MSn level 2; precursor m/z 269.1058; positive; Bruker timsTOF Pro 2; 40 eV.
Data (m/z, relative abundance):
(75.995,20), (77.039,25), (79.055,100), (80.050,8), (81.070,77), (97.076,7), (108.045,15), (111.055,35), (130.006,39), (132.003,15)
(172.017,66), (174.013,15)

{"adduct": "[M+H-H2O]+", "candidate_formulas": "C13H19ClN2O3 (+2.3 ppm), C9H17F3N4OS (+5.5 ppm), C12H16F2N4S (+9.5 ppm); 32 CHNOPSFCl formulas within 10 ppm", "formula": "C13H19ClN2O3", "smiles": "c1(CCC(=O)NCCC2(O)CCC2)c(C)noc1Cl"}
